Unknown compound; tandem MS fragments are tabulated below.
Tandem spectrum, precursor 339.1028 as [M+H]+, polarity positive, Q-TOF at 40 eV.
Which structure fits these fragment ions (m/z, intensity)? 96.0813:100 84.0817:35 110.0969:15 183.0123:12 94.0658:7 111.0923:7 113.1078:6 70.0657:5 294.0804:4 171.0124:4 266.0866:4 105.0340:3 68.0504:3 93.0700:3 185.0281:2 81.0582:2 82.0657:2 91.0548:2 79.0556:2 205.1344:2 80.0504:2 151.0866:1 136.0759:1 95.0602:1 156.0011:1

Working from [M+H]+: M = 339.1028 - 1.0073 = 338.0955 Da.
Mass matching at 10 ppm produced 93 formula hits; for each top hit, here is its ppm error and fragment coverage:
C13H15FN6O2S -1.8 ppm, 98%
C12H19FN2O6S +2.2 ppm, 99%
C15H16ClFN4O2 +2.8 ppm, 100%
C14H16FN4O3P +3.3 ppm, 100%
Both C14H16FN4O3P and C15H16ClFN4O2 rationalize the MS/MS pattern to the same extent, and the correct formula is C15H16ClFN4O2 (+2.8 ppm, RDBE 9).
Interpretation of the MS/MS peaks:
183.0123 C8H5ClFN2+, loss of C7H12N2O2
113.1078 C6H13N2+, loss of C9H4ClFN2O2
111.0923 C6H11N2+, loss of C9H6ClFN2O2
110.0969 C7H12N+, loss of C8H5ClFN3O2
96.0813 C6H10N+, loss of C9H7ClFN3O2
84.0817 C5H10N+, loss of C10H7ClFN3O2
70.0657 C4H8N+, loss of C11H9ClFN3O2
Hit: 3-amino-1-{[3-(3-chloro-2-fluorophenyl)-1,2,4-oxadiazol-5-yl]methyl}azepan-2-one, C15H16ClFN4O2, NC1CCCCN(Cc2nc(-c3cccc(Cl)c3F)no2)C1=O
